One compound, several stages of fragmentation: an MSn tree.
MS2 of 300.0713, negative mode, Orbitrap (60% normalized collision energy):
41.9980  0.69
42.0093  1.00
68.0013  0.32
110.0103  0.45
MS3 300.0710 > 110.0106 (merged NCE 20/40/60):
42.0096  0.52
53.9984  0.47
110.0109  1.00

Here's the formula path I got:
C11H9F3N5O2- -(C9H9F3O)-> C2N5O-
Q: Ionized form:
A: [M-H]-
Q: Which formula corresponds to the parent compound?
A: C11H10F3N5O2
Q: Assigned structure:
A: C(F)(F)(F)c1ccccc1C(OC)C(=O)Nc1nn[nH]n1
